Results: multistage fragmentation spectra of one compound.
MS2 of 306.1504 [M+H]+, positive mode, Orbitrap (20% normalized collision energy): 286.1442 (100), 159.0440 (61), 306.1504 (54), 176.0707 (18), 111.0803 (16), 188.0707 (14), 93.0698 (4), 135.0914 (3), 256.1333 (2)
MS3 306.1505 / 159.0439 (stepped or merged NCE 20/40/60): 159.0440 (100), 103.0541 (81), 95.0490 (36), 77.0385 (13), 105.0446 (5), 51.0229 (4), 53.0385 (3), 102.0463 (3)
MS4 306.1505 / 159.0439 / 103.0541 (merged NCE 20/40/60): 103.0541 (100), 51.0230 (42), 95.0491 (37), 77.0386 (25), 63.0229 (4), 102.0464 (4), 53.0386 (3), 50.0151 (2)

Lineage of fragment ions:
C17H21FNO3+, minus C7H14FNO gives C10H7O2+, minus C2O2 gives C8H7+
Formula	C17H20FNO3
Smiles	Cc1cccc2oc(C(=O)NCC3(CF)CCOCC3)cc12
